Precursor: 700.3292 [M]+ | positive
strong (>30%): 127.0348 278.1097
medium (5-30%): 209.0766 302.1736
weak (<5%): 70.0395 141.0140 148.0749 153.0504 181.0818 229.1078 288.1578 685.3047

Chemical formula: C37H42F2N8O4
Detected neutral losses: CH3 (a methyl radical) to 685.3047
What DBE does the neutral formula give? 20
Which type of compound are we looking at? Organoheterocyclic compounds > Diazinanes > Piperazines
Any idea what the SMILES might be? CCC(C(C)O)n1ncn(-c2ccc(N3CCN(c4ccc(OCC5COC(Cn6cncn6)(c6ccc(F)cc6F)C5)cc4)CC3)cc2)c1=O
What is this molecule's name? Posaconazole
Instrument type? Orbitrap ID-X
Which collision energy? merged NCE 20/30/60
